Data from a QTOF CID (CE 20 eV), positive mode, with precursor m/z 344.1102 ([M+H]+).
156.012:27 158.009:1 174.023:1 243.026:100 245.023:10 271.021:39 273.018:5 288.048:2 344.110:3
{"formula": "C14H21N3O3S2", "precursor_ion": "C14H22N3O3S2+", "smiles": "COCc1nc(C(=O)N2CSCC2C(=O)NC(C)(C)C)cs1"}
